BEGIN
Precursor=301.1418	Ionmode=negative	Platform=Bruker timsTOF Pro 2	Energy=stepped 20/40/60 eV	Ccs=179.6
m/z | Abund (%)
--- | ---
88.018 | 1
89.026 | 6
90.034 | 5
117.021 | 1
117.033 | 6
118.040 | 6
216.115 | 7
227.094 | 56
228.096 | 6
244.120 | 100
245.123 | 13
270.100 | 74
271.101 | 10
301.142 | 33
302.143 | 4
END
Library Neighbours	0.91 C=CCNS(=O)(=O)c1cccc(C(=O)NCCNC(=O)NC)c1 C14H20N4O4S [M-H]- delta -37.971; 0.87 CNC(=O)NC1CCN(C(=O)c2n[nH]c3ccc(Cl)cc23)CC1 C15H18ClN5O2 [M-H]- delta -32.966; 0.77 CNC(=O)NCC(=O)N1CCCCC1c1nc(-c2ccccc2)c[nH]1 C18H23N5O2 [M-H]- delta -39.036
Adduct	[M-H]-
Candidate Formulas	C14H18N6O2 (-0.2 ppm), C8H24Cl2N8 (-3.4 ppm), C13H22F4O3 (-4.7 ppm); 30 CHNOPSFCl formulas within 10 ppm
Formula	C14H18N6O2
Precursor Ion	C14H17N6O2-
Fragments	270.100 C13H12N5O2-, 244.120 C12H14N5O-, 227.094 C12H11N4O-, 118.040 C6H4N3-, 90.034 C6H4N-
Smiles	CNC(=O)NC1CCN(C(=O)c2cccc3nn[nH]c23)CC1
